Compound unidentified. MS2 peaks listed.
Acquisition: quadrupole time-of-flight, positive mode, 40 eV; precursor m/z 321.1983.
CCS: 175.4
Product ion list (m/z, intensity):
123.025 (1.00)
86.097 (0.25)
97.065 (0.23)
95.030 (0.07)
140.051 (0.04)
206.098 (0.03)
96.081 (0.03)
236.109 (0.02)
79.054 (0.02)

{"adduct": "[M+H]+", "neutral_mass": "320.1900", "formula": "C18H25FN2O2", "rdbe": "7", "smiles": "O=C(NCC1(N2CCCCC2)CCOCC1)c1ccc(F)cc1"}
